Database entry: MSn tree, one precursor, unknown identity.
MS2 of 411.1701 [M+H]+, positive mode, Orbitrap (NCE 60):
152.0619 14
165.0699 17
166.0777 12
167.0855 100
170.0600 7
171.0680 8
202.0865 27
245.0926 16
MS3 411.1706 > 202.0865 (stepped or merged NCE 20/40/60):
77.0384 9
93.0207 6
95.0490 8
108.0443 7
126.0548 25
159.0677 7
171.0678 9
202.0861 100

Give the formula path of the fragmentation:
C26H23N2O3+ -(C14H11NO)-> C12H12NO2+
FORMULA	C26H22N2O3
SMILES	COc1cc(=O)n(-c2ccccc2)cc1C(=O)NC(c1ccccc1)c1ccccc1
